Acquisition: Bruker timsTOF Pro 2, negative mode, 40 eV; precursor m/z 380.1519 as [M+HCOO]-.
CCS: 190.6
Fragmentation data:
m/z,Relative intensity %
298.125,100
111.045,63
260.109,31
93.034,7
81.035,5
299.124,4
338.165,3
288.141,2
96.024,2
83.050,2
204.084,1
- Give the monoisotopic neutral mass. 335.1533
- Which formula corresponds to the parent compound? C18H22FNO4
- Identify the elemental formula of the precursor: C19H23FNO6-
- Main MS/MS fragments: 298.125 C18H17FNO2-, 260.109 C15H15FNO2-, 111.045 C6H7O2-
- Determine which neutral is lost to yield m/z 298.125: CH6O4
- How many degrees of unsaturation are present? 8
- Putative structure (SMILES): O=C(NC1CCC(c2cccc(F)c2)C1)C1=CC(O)C(O)C(O)C1
